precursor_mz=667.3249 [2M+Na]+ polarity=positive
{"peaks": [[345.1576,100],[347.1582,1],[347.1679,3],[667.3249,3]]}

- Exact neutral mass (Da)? 322.1681
- What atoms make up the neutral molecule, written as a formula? C20H22N2O2
- Ion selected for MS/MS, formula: C40H44N4NaO4+
- MS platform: Bruker timsTOF Pro 2
- Collision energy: 20 eV
- Collision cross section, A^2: 258.6
